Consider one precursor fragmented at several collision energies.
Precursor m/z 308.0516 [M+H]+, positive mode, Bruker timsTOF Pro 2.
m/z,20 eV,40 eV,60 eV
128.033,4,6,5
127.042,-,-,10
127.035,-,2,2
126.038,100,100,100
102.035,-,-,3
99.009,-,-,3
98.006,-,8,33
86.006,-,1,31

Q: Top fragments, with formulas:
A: 126.038 C6H8NS+, 86.006 C3H4NS+
Q: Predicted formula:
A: C13H13N3O2S2
Q: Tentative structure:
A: CC(C)(NS(=O)(=O)c1ccccc1C#N)c1nccs1
Q: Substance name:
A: 2-cyano-N-[2-(1,3-thiazol-2-yl)propan-2-yl]benzene-1-sulfonamide
